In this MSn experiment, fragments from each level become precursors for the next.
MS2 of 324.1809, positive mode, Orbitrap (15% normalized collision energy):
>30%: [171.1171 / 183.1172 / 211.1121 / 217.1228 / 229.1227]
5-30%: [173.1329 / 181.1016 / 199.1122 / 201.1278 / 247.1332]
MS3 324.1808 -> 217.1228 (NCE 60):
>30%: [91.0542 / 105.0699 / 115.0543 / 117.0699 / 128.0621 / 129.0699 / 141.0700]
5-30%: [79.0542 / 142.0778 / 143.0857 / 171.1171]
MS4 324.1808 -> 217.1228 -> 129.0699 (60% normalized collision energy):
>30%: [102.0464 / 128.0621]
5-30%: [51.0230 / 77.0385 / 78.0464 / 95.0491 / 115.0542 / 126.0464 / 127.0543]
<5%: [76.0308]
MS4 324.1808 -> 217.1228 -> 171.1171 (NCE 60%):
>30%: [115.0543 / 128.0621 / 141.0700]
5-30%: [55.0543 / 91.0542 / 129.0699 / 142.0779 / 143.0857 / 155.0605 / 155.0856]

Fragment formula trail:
C17H26NO5+ -(C3H9NO3)-> C14H17O2+ -(CH2O2)-> C13H15+
1. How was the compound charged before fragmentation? [M+NH4]+
2. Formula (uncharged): C17H22O5
3. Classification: Lipids and lipid-like molecules > Prenol lipids > Terpene lactones
4. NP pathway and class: Terpenoids; Sesquiterpenoids; Germacrane sesquiterpenoids
5. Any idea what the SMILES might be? C=C1C(=O)OC2C=C(COC(C)=O)CCC=C(CO)CCC12
6. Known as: Perymeniolide
7. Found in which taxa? Perymenium mendezii, Dicoma tomentosa, Dicoma schinzii, among others
